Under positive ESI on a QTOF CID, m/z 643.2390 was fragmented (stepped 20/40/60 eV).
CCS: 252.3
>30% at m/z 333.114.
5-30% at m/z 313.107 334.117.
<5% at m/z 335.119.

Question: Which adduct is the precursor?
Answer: [2M+Na]+
Question: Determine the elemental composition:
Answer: C14H16F2N4O2
Question: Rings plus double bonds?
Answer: 8
